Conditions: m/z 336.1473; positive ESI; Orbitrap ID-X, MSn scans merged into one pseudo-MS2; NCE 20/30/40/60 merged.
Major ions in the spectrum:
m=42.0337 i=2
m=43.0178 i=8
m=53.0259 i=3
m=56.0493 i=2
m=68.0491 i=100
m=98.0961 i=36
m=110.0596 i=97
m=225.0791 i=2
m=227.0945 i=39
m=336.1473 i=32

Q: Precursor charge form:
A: [M+H]+
Q: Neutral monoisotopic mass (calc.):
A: 335.1401
Q: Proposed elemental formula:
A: C17H22ClN3O2
Q: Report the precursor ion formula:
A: C17H23ClN3O2+
Q: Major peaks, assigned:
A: 227.0945 C11H16ClN2O+, 110.0596 C6H8NO+, 98.0961 C6H12N+, 68.0491 C4H6N+, 43.0178 C2H3O+
Q: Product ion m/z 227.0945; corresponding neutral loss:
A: C6H7NO
Q: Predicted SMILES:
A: Cc1noc(C)c1CN1CCC(COc2ccncc2Cl)CC1
Q: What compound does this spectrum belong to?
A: 3-chloro-4-({1-[(3,5-dimethyl-1,2-oxazol-4-yl)methyl]piperidin-4-yl}methoxy)pyridine
